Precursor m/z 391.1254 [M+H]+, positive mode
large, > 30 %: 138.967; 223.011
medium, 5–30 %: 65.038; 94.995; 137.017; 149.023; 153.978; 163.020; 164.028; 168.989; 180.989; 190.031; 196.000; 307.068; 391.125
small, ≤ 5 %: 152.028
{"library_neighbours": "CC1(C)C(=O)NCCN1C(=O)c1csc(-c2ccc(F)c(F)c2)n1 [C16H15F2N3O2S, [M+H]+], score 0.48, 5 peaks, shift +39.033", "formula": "C18H22N4O2S2", "precursor_ion": "C18H23N4O2S2+", "fragments": "307.068 C13H15N4OS2+, 223.011 C8H7N4S2+, 65.038 C5H5+", "smiles": "CC(C)CC(=O)Nc1nc2cc3sc(NC(=O)CC(C)C)nc3cc2s1", "instrument": "Orbitrap ID-X, MSn scans merged into one pseudo-MS2", "collision_energy": "merged NCE 20/30/40/60"}
